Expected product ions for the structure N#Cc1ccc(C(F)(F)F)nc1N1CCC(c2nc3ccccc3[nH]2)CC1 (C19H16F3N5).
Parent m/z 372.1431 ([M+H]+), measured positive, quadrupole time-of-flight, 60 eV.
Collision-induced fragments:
strong (>30%): 200.0436 185.1075 180.0376 171.0917 169.0764 158.0841 157.0764 156.0689 145.0766 132.0686 131.0610 119.0610
medium (5-30%): 252.0750 183.0907 159.0916 153.0264
Ion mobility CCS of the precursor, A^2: 183.9
